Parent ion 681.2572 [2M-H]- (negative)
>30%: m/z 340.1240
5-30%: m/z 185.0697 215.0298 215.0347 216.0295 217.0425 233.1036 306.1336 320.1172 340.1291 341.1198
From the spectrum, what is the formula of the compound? C17H19N5OS. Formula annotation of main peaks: 340.1240 C17H18N5OS-, 217.0425 C11H9N2OS-, 215.0298 C11H7N2OS-. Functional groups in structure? thioether; benzene ring; pyrimidine. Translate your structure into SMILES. n1(C)c(CC)nnc1CSc1nc(=O)c(C)c(-c2ccccc2)[nH]1. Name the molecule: 2-{[(5-ethyl-4-methyl-4H-1,2,4-triazol-3-yl)methyl]sulfanyl}-5-methyl-6-phenyl-1,4-dihydropyrimidin-4-one. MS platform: Bruker timsTOF Pro 2. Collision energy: 60 eV. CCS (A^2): 255.9.
